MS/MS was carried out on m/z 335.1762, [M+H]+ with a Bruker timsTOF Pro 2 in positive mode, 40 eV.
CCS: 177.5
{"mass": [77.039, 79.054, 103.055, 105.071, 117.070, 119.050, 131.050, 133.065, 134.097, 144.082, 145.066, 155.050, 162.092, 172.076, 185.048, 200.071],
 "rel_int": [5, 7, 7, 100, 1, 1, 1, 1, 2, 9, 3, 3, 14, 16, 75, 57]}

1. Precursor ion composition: C21H23N2O2+
2. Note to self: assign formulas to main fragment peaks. 200.071 C12H10NO2+, 185.048 C11H7NO2+, 105.071 C8H9+
3. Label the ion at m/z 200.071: C12H10NO2+
4. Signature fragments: 77.039 = phenyl
5. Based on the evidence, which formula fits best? C21H22N2O2
6. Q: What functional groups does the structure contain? amide, methoxy, benzene ring
7. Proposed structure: COc1ccccc1-c1c[nH]cc1C(=O)N(C)CCc1ccccc1
8. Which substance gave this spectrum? 4-(2-methoxyphenyl)-N-methyl-N-(2-phenylethyl)-1H-pyrrole-3-carboxamide
